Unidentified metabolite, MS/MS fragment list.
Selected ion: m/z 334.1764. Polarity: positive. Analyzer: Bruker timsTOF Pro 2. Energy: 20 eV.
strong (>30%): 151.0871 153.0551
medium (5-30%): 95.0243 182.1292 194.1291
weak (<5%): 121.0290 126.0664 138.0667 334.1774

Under [M+H]+, neutral M equals 334.1764 - 1.0073 = 333.1691 Da.
Accurate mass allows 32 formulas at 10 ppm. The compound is C17H23N3O4 (+0.8 ppm, 8 rings plus double bonds).
Observed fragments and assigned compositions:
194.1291 C10H16N3O+, loss of C7H8O3
182.1292 C9H16N3O+, loss of C8H8O3
153.0551 C8H9O3+, loss of C9H15N3O
151.0871 C8H11N2O+, loss of C9H13NO3
95.0243 C4H3N2O+, loss of C13H21NO3
The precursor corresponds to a C17H23N3O4 species with structure COC(=O)c1cc(CN(C)C(=O)c2cnn(C(C)(C)C)c2)oc1C.
